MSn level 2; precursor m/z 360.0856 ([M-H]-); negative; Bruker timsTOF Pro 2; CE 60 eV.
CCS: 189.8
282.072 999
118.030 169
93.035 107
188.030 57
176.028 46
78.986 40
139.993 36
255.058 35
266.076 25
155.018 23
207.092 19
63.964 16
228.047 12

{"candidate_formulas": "C15H24NO3PS2 (-1.8 ppm), C17H19N3O2S2 (+2.8 ppm), C12H11F4N7O2 (+5.1 ppm), C18H20NO3PS (+7.5 ppm), C15H10F3N7O (+8.3 ppm); 105 CHNOPSFCl formulas within 10 ppm", "formula": "C17H19N3O2S2", "precursor_ion": "C17H18N3O2S2-", "fragments": "188.030 C9H6N3S-; 176.028 C8H6N3S-; 78.986 CH3O2S-", "smiles": "O=S(C)(=O)c1ccc(C(C)Nc2ncnc3sc(C)c(C)c23)cc1"}
